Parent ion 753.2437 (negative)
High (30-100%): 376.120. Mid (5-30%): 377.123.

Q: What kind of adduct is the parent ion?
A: [2M-H]-
Q: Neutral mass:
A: 377.1263
Q: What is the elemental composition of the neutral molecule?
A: C22H19NO5
Q: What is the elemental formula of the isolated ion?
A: C44H37N2O10-
Q: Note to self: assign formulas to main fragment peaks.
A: 376.120 C22H18NO5-
Q: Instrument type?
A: Bruker timsTOF Pro 2
Q: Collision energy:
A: 20 eV
Q: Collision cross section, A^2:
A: 263.5
